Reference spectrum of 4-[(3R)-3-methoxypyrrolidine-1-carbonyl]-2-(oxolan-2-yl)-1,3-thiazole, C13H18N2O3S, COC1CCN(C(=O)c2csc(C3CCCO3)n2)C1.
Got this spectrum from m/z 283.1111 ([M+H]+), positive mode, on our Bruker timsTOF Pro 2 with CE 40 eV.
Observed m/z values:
71.0495/49(C4H7O+) 111.9857/10(C4H2NOS+) 136.0241/2 152.0163/2(C7H6NOS+) 164.0166/2(C8H6NOS+) 182.0276/100(C8H8NO2S+) 184.0225/6
